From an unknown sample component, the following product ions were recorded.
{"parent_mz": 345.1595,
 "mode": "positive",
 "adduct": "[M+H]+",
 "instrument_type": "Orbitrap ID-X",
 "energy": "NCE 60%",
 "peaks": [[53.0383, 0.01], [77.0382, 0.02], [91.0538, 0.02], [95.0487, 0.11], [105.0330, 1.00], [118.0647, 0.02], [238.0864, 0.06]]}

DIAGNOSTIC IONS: 105.0330 = benzoyl; 91.0538 = benzyl/tropylium; 77.0382 = phenyl
FORMULA: C22H20N2O2
GROUPS: amide, benzene ring
NAME: 2-[benzoyl(methyl)amino]-N-benzylbenzamide
SMILES: CN(C(=O)c1ccccc1)c1ccccc1C(=O)NCc1ccccc1
